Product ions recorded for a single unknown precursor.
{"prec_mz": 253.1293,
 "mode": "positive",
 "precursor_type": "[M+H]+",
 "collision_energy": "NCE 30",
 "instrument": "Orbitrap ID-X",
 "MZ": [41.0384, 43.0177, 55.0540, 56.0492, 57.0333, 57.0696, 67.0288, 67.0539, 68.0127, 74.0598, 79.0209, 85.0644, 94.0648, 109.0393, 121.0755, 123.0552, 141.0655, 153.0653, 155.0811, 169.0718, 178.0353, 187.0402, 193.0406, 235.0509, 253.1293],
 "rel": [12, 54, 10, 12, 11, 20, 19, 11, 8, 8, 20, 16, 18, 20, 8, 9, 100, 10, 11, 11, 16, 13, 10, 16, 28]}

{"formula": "C11H16N4O3", "groups": "amide", "smiles": "CC1(Cn2cc(C(=O)NC3COC3)nn2)COC1"}
